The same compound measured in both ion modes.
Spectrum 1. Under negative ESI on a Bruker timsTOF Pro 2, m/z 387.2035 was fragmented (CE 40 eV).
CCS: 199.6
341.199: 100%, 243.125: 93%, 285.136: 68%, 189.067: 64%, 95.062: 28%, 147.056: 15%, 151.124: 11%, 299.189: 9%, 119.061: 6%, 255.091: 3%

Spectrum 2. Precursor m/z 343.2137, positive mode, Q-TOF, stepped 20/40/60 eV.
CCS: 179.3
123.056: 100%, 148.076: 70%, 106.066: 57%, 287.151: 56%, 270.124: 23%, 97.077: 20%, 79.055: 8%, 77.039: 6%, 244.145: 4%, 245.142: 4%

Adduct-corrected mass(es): 342.2053 from 387.2035 as [M+HCOO]-; 342.2064 from 343.2137 as [M+H]+.
Formula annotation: C19H26N4O2
What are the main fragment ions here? from the [M+H]+ precursor, 287.151 C15H19N4O2+, 270.124 C15H16N3O2+, 148.076 C9H10NO+, 123.056 C6H7N2O+, 106.066 C7H8N+
Putative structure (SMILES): CCc1c(C(=O)NCc2cccc(NC(C)=O)c2)cnn1C(C)(C)C
